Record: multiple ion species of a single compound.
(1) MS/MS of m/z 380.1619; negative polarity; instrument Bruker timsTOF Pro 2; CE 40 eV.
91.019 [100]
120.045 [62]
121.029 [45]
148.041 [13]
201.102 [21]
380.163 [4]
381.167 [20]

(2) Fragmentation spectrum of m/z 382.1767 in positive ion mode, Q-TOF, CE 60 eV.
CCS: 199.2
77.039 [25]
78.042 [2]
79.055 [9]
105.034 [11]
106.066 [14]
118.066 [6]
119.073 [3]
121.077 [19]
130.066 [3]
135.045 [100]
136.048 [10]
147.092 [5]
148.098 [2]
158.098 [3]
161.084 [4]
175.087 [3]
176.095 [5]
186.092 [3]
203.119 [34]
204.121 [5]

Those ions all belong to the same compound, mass 381.1692 from 380.1619 as [M-H]-; 381.1694 from 382.1767 as [M+H]+.
{"formula": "C21H23N3O4", "fragments": "from the [M-H]- precursor, 201.102 C12H13N2O-, 148.041 C8H6NO2-, 121.029 C7H5O2-, 120.045 C7H6NO-, 91.019 C6H3O-", "smiles": "CC(Nc1ccc(N2CCCC2=O)cc1)C(=O)NCc1ccc2c(c1)OCO2", "name": "N-[(1,3-dioxaindan-5-yl)methyl]-2-{[4-(2-oxopyrrolidin-1-yl)phenyl]amino}propanamide"}
